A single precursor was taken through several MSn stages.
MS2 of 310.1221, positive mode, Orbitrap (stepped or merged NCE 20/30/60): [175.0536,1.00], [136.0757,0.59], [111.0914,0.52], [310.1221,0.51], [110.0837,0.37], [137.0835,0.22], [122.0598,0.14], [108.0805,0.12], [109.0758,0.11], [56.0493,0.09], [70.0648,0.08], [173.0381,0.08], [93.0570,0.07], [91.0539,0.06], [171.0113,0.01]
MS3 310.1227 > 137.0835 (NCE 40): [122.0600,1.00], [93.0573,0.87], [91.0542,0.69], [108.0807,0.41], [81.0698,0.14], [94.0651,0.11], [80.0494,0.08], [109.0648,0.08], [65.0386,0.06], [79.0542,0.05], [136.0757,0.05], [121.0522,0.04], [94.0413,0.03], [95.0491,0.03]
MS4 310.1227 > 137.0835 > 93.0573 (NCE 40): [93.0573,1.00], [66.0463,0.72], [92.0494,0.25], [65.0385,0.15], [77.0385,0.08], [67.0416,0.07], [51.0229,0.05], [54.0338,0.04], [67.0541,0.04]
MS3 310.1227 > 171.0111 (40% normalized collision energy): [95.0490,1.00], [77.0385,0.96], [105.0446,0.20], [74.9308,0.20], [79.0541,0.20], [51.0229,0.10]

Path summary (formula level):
C14H20N3O3S+ -(C6H9N2O2S)-> C8H11NO+ -(C2H4O)-> C6H7N+
C14H20N3O3S+ -(C7H13N3)-> C7H7O3S+
Adduct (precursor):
[M+H]+
From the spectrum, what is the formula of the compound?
C14H19N3O3S
Proposed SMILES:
CCc1ccc(O)c(NS(=O)(=O)c2c(C)nn(C)c2C)c1
